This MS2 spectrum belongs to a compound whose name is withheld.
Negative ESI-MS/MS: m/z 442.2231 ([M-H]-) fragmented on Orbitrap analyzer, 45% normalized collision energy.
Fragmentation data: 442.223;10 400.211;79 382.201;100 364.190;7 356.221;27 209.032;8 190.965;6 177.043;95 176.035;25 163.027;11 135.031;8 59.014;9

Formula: C25H33NO6
Smiles: CC(=O)OC1CC2(C)C(CCC(C)C23Cc2c(O)cc4c(c2O3)CNC4=O)C(C)(C)C1O
Name: Stachyin A
